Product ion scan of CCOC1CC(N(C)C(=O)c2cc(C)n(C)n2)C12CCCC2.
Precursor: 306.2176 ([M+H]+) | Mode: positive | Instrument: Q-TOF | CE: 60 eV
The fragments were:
strong (>30%): 123.0556 [C6H7N2O+] 79.0543 [C6H7+]
medium (5-30%): 77.0387 [C6H5+] 91.0544 [C7H7+] 81.0700 [C6H9+]
weak (<5%): 105.0697 [C8H9+] 107.0853 [C8H11+]
Ion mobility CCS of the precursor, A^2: 175.2
